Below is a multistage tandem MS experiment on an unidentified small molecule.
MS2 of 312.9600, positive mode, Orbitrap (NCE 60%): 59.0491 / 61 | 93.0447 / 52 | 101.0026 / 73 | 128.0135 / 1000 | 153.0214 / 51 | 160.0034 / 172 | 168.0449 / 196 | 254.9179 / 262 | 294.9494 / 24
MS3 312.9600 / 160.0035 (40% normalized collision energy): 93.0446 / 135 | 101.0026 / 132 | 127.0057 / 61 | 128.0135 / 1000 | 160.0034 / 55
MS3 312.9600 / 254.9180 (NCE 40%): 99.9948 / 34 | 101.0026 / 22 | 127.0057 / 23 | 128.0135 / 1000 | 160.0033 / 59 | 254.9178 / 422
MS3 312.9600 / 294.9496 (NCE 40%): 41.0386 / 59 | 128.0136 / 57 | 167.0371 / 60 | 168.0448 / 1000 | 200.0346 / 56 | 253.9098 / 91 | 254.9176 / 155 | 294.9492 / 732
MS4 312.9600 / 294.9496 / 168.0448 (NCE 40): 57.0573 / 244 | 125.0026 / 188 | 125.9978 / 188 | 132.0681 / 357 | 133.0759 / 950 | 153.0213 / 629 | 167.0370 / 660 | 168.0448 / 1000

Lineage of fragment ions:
C8H11ClIN2O+, minus C3H6O gives C5H5ClIN2+
C8H11ClIN2O+, minus H2O gives C8H9ClIN2+, minus I gives C8H9ClN2+
- The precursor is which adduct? [M+H]+
- Which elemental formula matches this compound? C8H10ClIN2O
- Enter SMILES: CC(CO)Nc1cc(I)c(Cl)cn1
